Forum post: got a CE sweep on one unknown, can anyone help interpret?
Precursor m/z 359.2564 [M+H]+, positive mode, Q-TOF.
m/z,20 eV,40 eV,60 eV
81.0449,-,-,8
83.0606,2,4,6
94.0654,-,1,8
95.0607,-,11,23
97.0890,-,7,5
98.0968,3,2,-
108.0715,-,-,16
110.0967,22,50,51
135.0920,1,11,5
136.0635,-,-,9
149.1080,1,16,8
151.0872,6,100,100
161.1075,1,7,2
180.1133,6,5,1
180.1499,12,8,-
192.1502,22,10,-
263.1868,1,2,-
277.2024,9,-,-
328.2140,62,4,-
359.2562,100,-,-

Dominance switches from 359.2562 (C19H31N6O+) to 151.0872 (C8H11N2O+) across the collision energy range.
Propose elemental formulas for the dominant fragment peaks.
328.2140 C18H26N5O+, 192.1502 C11H18N3+, 180.1499 C10H18N3+, 151.0872 C8H11N2O+, 149.1080 C9H13N2+, 135.0920 C8H11N2+, 110.0967 C7H12N+, 95.0607 C5H7N2+
Neutral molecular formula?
C19H30N6O
What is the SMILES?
n1(C)nccc1C1C(CNC(=O)c2cc(C(C)C)nn2C)CCCN1C
